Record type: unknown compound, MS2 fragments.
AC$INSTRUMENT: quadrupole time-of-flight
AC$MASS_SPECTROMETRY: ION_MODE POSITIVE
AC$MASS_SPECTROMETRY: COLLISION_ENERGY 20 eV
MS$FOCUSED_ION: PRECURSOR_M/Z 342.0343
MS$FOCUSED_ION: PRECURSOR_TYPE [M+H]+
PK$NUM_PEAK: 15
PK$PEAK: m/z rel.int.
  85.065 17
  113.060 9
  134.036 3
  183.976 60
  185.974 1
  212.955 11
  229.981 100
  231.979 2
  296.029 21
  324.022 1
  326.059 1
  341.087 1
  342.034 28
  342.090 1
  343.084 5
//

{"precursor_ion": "C14H17BrNO4+", "formula": "C14H16BrNO4", "rdbe": "7", "smiles": "O=C(NC(C(=O)O)c1ccccc1Br)C1CCOCC1", "name": "2-(2-bromophenyl)-2-[(oxan-4-yl)formamido]acetic acid"}
